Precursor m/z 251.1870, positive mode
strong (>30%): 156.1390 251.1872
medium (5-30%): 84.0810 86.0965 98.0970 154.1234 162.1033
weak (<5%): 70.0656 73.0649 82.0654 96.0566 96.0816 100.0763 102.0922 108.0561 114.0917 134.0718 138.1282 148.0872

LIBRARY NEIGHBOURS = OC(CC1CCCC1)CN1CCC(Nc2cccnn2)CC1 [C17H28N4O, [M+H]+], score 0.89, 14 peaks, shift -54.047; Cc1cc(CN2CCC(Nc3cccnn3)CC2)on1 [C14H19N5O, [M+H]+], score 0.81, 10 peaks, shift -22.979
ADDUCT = [M+H]+
FORMULA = C13H22N4O
FRAGMENTS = 162.1033 C9H12N3+; 156.1390 C9H18NO+; 154.1234 C9H16NO+
DIAGNOSTIC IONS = 84.0810 = tetrahydropyridinium (piperidine type)
SMILES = CCC(O)CN1CCC(Nc2cccnn2)CC1
INSTRUMENT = Bruker timsTOF Pro 2
COLLISION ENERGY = stepped 20/40/60 eV
CCS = 154.5
